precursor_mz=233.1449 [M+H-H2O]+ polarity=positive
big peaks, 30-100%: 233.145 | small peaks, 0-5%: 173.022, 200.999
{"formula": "C14H19FN2O", "precursor_ion": "C14H18FN2+", "rdbe": "6", "instrument": "Orbitrap ID-X", "collision_energy": "NCE 20"}
